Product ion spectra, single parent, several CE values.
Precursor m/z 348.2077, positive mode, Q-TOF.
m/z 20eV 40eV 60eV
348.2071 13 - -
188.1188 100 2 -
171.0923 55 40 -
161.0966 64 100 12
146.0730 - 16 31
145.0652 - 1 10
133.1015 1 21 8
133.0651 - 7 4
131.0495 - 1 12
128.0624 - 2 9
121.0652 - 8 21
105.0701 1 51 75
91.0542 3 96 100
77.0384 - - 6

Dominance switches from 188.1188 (C11H14N3+) to 91.0542 (C7H7+) across the collision energy range.
Ionization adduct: [M+H]+. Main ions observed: 188.1188 C11H14N3+; 171.0923 C11H11N2+; 161.0966 C11H13O+; 146.0730 C8H8N3+; 145.0652 C10H9O+; 133.1015 C10H13+; 131.0495 C9H7O+; 121.0652 C8H9O+. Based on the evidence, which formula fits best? C22H25N3O. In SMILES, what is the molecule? Cc1cccc2c1OCCCC2NCc1nccn1Cc1ccccc1.
